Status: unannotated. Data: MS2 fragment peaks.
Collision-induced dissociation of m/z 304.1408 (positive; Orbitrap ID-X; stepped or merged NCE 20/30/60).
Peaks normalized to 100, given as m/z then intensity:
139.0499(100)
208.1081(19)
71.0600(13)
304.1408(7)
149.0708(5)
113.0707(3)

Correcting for [M+H]+, the parent compound comes out at 304.1408 - 1.0073 = 303.1335 Da.
Accurate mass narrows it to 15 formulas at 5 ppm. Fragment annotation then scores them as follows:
C14H17N5O3 +1.3 ppm, 100%
C11H18FN5O4 -2.5 ppm, 100%
C9H18ClN9O +4.1 ppm, 100%
C12H22N3O4P -4.2 ppm, 100%
C13H22ClN3O3 -4.8 ppm, 82%
Parsimony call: C14H17N5O3 (+1.3 ppm, RDBE 9) beats C11H18FN5O4, which covers the fragments equally but needs more heteroatom kinds.
The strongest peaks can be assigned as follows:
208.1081 C10H14N3O2+, loss of C4H4N2O
149.0708 C8H9N2O+, loss of C6H9N3O2
139.0499 C6H7N2O2+, loss of C8H11N3O
113.0707 C5H9N2O+, loss of C9H9N3O2
71.0600 C3H7N2+, loss of C11H11N3O3
Bond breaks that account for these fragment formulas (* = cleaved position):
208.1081 *C1CCN(C(=O)c2cn(C)nc2OC)C1
149.0708 *CCC(C*)Oc1cccnn1
139.0499 *C(=O)c1cn(C)nc1OC
113.0707 *c1cn(C)nc1OC
So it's COc1nn(C)cc1C(=O)N1CCC(Oc2cccnn2)C1, which fits C14H17N5O3.
